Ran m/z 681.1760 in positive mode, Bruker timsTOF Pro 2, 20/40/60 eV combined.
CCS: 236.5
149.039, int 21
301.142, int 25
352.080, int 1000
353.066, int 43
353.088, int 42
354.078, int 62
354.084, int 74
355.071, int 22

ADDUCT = [2M+Na]+
FORMULA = C17H16ClN3O2
PRECURSOR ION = C34H32Cl2N6NaO4+
NAME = 6-chloro-2-cyclopropyl-4-[3-(2-methoxyethyl)-1,2,4-oxadiazol-5-yl]quinoline
SMILES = COCCc1noc(-c2cc(C3CC3)nc3ccc(Cl)cc23)n1
